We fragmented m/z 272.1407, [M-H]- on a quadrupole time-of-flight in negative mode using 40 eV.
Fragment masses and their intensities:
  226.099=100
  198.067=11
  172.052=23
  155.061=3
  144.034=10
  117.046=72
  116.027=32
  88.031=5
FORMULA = C15H19N3O2
SMILES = CCOC1CCCN(C(=O)c2n[nH]c3ccccc23)C1
